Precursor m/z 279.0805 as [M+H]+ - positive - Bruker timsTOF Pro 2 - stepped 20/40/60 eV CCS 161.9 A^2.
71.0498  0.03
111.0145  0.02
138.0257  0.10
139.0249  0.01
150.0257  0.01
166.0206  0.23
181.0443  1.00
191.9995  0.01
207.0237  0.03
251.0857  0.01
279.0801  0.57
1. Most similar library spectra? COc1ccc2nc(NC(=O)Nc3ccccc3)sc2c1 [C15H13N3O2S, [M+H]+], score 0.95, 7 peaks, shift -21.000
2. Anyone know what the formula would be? C13H14N2O3S
3. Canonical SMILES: COc1ccc2nc(NC(=O)C3CCCO3)sc2c1
